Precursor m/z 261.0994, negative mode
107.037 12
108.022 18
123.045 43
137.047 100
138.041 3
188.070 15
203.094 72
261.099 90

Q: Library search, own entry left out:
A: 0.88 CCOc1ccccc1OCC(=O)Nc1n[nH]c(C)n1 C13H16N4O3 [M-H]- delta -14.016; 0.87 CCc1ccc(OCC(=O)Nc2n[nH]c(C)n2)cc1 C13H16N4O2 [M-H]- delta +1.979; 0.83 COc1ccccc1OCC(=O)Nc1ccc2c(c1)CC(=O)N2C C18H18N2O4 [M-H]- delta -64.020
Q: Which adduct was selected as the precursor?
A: [M-H]-
Q: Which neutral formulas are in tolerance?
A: C12H14N4O3 (+0.3 ppm), C7H17F3N4OS (-3.2 ppm), C7H15ClN8O (+3.6 ppm); 16 CHNOPSFCl formulas within 10 ppm
Q: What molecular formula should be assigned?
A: C12H14N4O3
Q: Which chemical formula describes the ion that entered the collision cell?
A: C12H13N4O3-
Q: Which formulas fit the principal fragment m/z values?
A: 203.094 C10H11N4O-; 137.047 C5H5N4O-; 123.045 C7H7O2-
Q: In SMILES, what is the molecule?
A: COc1ccccc1OCC(=O)Nc1n[nH]c(C)n1
Q: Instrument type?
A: Bruker timsTOF Pro 2
Q: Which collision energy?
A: 20 eV
Q: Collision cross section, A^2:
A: 161.4
